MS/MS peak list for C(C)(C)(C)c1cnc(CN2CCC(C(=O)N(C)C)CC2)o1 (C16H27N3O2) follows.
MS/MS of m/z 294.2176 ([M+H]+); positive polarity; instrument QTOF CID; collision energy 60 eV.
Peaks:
67.0550:34[C5H7+] 68.0501:43[C4H6N+] 72.0449:458[C3H6NO+] 77.0383:38[C6H5+] 79.0548:59[C6H7+] 80.0498:73[C5H6N+] 81.0572:108[C5H7N+] 84.0814:36[C5H10N+] 94.0656:147[C6H8N+] 96.0812:999[C6H10N+] 98.0970:62[C6H12N+] 112.1121:48[C7H14N+] 124.0755:50[C7H10NO+] 126.0920:282[C7H12NO+] 140.1074:531[C8H14NO+] 169.1341:89[C9H17N2O+]
